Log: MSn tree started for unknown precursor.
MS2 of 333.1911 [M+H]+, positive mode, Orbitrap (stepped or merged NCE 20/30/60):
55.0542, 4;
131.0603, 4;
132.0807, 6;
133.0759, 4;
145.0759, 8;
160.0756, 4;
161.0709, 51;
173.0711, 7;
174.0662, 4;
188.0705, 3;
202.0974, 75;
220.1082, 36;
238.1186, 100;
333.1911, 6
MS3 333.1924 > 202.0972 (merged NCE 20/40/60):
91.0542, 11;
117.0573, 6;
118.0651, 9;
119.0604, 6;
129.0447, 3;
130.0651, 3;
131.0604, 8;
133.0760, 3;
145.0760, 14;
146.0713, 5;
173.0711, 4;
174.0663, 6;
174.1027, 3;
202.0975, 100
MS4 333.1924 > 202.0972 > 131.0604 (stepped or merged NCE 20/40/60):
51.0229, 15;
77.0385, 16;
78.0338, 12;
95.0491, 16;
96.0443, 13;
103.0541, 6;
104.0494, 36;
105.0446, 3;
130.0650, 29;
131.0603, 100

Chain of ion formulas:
C17H25N4O3+ -(C6H13NO2)-> C11H12N3O+ -(C3H5NO)-> C8H7N2+
FORMULA: C17H24N4O3
SMILES: CC(=O)NCC1CCn2ncc(C(=O)N3CCOCC34CC4)c2C1
